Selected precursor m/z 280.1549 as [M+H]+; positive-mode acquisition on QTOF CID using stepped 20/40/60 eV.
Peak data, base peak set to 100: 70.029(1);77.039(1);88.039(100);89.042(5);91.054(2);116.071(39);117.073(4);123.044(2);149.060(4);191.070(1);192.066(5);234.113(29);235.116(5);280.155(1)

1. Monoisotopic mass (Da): 279.1471
2. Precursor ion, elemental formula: C15H22NO4+
3. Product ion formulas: 234.113 C13H16NO3+; 192.066 C10H10NO3+; 149.060 C9H9O2+; 116.071 C5H10NO2+; 88.039 C3H6NO2+
4. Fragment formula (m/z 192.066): C10H10NO3+
5. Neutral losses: C2H6O (ethanol) to 234.113
6. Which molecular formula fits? C15H21NO4
7. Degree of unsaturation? 6
8. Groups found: carbamate; benzene ring
9. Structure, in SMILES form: CCOC(=O)NCCOc1cccc2c1OC(C)(C)C2
